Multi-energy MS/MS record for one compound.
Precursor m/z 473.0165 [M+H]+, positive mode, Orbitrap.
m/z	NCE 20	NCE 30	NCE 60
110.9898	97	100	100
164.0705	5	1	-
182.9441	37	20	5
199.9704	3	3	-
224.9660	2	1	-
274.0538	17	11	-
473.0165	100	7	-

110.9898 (C5H3OS+) becomes the base peak at high energy, while 473.0165 (C21H18BrN2O4S+) holds that role at low energy.
Fragments: 274.0538 C14H12NO3S+, 182.9441 C7H4BrO+, 110.9898 C5H3OS+
Formula: C21H17BrN2O4S
Smiles: CCOc1cc(C=NNC(=O)c2ccc(Br)cc2)ccc1OC(=O)c1cccs1
